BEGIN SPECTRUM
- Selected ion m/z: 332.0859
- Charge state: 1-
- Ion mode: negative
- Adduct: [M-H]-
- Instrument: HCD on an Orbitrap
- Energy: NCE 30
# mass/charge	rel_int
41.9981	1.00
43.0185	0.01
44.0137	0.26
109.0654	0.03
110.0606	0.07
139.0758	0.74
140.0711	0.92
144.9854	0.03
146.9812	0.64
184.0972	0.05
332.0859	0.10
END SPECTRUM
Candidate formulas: C8H20FN5O4S2 (-2.7 ppm), C13H20ClF4NS (-2.8 ppm), C15H18ClF2NO3 (-3.5 ppm), C20H16NO2P (+3.9 ppm), C10H15F4N3O5 (-4.8 ppm); 37 CHNOPSFCl formulas within 5 ppm
Molecular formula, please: C15H18ClF2NO3
Which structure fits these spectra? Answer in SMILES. O=C(NC(CCO)C1CCOCC1)c1cc(F)c(F)cc1Cl
